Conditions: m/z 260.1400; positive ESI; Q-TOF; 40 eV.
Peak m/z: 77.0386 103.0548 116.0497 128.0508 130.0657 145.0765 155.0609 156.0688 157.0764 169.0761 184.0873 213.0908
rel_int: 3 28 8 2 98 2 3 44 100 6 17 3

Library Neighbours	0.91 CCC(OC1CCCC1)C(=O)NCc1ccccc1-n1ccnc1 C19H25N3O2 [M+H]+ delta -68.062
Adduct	[M+H]+
Neutral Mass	259.1321
Candidate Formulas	C9H20F3N3S (-1.1 ppm), C14H17N3O2 (+2.5 ppm), C9H18ClN7 (+5.8 ppm); 12 CHNOPSFCl formulas within 10 ppm
Formula	C14H17N3O2
Name	2-ethoxy-N-{[2-(1H-imidazol-1-yl)phenyl]methyl}acetamide
Smiles	c1ccc(-n2ccnc2)c(CNC(=O)COCC)c1
